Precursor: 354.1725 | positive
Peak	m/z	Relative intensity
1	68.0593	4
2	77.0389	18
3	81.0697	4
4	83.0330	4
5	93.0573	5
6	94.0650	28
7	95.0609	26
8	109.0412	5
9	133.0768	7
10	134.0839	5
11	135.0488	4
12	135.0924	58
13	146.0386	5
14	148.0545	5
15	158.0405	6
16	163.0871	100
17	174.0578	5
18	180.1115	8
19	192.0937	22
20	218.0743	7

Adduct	[M+H]+
Formula	C19H20FN5O
Fragments	218.0743 C11H9FN3O+, 192.0937 C10H11FN3+, 180.1115 C9H14N3O+, 163.0871 C9H11N2O+, 158.0405 C10H5FN+, 95.0609 C5H7N2+, 94.0650 C6H8N+, 77.0389 C6H5+
Diagnostic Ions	77.0389 = phenyl
Groups	amide, benzene ring, imidazole, pyrazole, aryl fluoride
Smiles	Cc1n[nH]c(NC(=O)C2CCn3c(cnc3C)C2)c1-c1ccc(F)cc1
Instrument	Bruker timsTOF Pro 2
Collision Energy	60 eV
Ccs	187.7
